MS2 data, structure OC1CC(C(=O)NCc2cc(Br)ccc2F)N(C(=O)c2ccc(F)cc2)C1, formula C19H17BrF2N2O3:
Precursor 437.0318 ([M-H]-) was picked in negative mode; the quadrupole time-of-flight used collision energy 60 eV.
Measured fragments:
78.919 (1.00) (Br-)
82.030 (0.04) (C4H4NO-)
84.009 (0.04) (C3H2NO2-)
95.029 (0.24) (C6H4F-)
95.032 (0.06)
148.014 (0.03)
162.035 (0.03)
163.056 (0.03)
163.062 (0.02)
179.944 (0.05) (C7H3BrN-)
180.049 (0.06)
215.064 (0.04)
CCS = 193.1
